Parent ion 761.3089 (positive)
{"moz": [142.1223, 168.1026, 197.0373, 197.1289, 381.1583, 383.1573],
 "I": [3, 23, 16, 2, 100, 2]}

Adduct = [2M+H]+
Formula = C19H25ClN2O4
Fragments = 381.1583 C19H26ClN2O4+, 197.0373 C10H10ClO2+, 168.1026 C9H14NO2+
Smiles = N(Cc1cc(Cl)c2c(c1)OCCCO2)C(=O)N1CCC2(CCOCC2)C1
Instrument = Bruker timsTOF Pro 2
Collision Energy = 20/40/60 eV combined
Ccs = 267.5
